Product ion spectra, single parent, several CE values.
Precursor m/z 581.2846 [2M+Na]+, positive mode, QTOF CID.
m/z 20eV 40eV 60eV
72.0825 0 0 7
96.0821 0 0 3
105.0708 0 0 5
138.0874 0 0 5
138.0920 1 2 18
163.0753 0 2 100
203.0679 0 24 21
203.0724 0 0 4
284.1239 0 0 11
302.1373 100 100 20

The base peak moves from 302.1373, C15H21NNaO4+, at the lowest energy to 163.0753, C10H11O2+, at the highest.
FORMULA: C15H21NO4
NAME: 2-[1-(4-methoxy-3,5-dimethylphenyl)-N-propylformamido]acetic acid
SMILES: CCCN(CC(=O)O)C(=O)c1cc(C)c(OC)c(C)c1
